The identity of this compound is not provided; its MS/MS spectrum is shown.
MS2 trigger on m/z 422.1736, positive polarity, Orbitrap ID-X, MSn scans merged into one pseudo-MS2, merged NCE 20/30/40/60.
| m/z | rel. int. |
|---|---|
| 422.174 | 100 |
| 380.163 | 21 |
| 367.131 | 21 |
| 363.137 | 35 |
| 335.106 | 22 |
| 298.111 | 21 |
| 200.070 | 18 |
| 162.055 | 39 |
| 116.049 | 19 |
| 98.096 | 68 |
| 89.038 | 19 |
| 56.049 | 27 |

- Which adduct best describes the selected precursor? [M+H]+
- Exact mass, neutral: 421.1671
- Which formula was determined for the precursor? C20H28N3O5S+
- Formula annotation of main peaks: 380.163 C18H26N3O4S+, 363.137 C18H23N2O4S+, 335.106 C16H19N2O4S+, 98.096 C6H12N+, 56.049 C3H6N+
- Give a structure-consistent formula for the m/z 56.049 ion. C3H6N+
- Neutral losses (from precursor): C2H2O (ketene) to 380.163
- What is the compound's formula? C20H27N3O5S
- Sum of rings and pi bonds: 9
- What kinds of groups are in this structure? amide; methoxy; sulfonamide; benzene ring; piperidine
- Structure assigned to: N-(3-ETHYL-4-{4-METHOXY-3-[(4-METHYLPIPERIDIN-1-YL)SULFONYL]PHENYL}-1,2-OXAZOL-5-YL)ACETAMIDE
- Give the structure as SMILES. CCc1noc(NC(C)=O)c1-c1ccc(OC)c(S(=O)(=O)N2CCC(C)CC2)c1
